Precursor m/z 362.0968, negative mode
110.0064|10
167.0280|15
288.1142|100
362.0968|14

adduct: [M-H]-
candidate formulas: C20H17N3O2S (-0.2 ppm), C14H16F3N3O5 (-0.4 ppm), C28H13N (-2.0 ppm); 55 CHNOPSFCl formulas within 5 ppm
formula: C20H17N3O2S
smiles: O=C(CSc1ccccn1)NN=Cc1cccc(Oc2ccccc2)c1
name: N'-(3-phenoxybenzylidene)-2-(2-pyridinylsulfanyl)acetohydrazide
instrument: Orbitrap ID-X
collision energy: NCE 20%
